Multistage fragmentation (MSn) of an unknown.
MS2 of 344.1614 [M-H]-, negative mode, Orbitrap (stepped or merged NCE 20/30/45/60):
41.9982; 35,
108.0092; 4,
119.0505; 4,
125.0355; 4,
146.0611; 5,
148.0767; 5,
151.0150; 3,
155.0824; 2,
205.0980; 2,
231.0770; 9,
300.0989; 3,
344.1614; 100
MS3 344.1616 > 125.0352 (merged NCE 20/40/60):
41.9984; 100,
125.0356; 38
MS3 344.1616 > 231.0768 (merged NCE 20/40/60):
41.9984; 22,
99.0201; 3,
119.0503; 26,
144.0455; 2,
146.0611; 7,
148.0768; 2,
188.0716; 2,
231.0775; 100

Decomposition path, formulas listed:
C18H22N3O4- -(C13H17NO2)-> C5H5N2O2-
C18H22N3O4- -(C6H11NO)-> C12H11N2O3-
Formula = C18H23N3O4
Smiles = CCC1(CC)NC(=O)N(CC(=O)N2CCc3ccc(O)cc3C2)C1=O
